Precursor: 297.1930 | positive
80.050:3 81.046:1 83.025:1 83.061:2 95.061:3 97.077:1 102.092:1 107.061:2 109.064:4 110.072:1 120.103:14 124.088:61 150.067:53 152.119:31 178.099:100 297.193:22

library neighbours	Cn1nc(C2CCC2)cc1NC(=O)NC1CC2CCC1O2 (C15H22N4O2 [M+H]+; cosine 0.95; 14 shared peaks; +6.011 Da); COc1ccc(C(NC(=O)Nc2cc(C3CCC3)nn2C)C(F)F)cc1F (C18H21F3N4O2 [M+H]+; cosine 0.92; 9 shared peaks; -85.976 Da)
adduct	[M+H]+
formula	C14H24N4O3
fragments	178.099 C9H12N3O+, 152.119 C8H14N3+, 150.067 C7H8N3O+, 124.088 C6H10N3+, 120.103 C5H14NO2+
smiles	COCCC(CO)NC(=O)Nc1cc(C2CCC2)nn1C
instrument	Bruker timsTOF Pro 2
collision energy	stepped 20/40/60 eV
